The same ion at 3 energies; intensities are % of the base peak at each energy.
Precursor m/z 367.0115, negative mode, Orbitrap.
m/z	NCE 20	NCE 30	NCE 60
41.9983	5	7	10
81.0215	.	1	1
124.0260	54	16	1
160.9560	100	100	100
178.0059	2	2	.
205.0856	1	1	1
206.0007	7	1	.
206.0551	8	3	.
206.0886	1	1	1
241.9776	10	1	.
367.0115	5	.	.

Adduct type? [M-H]-. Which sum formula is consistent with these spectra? C13H10Cl2N6O3. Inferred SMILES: O=C(NCc1nn[nH]n1)c1cc(COc2c(Cl)cccc2Cl)on1.
